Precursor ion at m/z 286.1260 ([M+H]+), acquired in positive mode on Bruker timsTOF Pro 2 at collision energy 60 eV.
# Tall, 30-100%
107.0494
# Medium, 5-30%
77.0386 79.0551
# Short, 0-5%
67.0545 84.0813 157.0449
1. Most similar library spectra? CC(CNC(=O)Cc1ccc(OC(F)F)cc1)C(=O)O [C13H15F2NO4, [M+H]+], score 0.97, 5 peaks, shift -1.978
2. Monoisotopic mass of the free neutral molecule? 285.1176
3. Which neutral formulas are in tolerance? C17H19NOS (0.0 ppm), C14H17F2NO3 (+3.8 ppm), C14H20FNO2S (-4.0 ppm), C17H16FNO2 (+7.8 ppm), C9H15F4N5O (-8.9 ppm); 24 CHNOPSFCl formulas within 10 ppm
4. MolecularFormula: C14H17F2NO3
5. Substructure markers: 107.0494 = hydroxybenzyl; 77.0386 = phenyl
6. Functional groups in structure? amide, alcohol, benzene ring
7. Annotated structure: O=C(Cc1ccc(OC(F)F)cc1)NCC1(O)CCC1
